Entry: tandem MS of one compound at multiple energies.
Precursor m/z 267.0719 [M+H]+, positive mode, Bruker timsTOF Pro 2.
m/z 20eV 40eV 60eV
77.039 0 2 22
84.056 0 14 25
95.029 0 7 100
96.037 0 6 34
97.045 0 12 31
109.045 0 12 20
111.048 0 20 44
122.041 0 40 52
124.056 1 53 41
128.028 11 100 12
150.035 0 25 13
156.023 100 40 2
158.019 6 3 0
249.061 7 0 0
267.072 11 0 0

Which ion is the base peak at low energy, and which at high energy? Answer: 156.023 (C5H6N3OS+) and 95.029 (C6H4F+), respectively.
Fragments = 156.023 C5H6N3OS+, 150.035 C8H5FNO+, 128.028 C4H6N3S+, 124.056 C7H7FN+, 122.041 C7H5FN+, 111.048 C6H6FN+, 109.045 C7H6F+, 97.045 C6H6F+
Formula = C11H11FN4OS
Smiles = Cn1cnnc1SCC(=O)Nc1ccc(F)cc1
Name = N-(4-fluorophenyl)-2-[(4-methyl-4H-1,2,4-triazol-3-yl)sulfanyl]acetamide
